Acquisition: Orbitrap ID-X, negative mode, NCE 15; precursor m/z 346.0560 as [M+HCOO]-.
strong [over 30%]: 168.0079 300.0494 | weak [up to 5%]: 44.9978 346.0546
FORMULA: C10H12ClN5O4
PRECURSOR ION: C11H13ClN5O6-
FRAGMENTS: 300.0494 C10H11ClN5O4-, 168.0079 C5H3ClN5-
RDBE: 7
CLASS: Nucleosides, nucleotides, and analogues > Purine nucleosides
NP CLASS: Carbohydrates > Nucleosides
NAME: 2-Chloroadenosine
SMILES: Nc1nc(Cl)nc2c1ncn2C1OC(CO)C(O)C1O
